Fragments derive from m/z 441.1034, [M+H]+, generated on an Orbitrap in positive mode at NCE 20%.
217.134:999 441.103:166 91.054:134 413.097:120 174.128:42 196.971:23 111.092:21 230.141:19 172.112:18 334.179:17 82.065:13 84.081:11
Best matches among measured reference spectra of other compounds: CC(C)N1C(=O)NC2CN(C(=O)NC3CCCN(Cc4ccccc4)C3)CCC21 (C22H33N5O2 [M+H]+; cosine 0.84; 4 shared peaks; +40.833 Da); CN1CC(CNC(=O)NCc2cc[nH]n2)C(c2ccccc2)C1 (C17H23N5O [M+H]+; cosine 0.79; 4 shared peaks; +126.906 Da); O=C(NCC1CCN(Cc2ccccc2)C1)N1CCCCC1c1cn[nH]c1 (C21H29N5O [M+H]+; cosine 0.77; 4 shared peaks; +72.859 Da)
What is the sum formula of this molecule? C20H21BrN6O
Determine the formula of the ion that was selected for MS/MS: C20H22BrN6O+
Assigned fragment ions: 217.134 C13H17N2O+; 174.128 C12H16N+; 91.054 C7H7+
Rings/DBs: 13
Functional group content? amide, tertiary amine, benzene ring, piperidine, aryl bromide
Please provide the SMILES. O=C(NC1CCN(Cc2ccccc2)CC1)c1nnn(-c2ccc(Br)cc2)n1
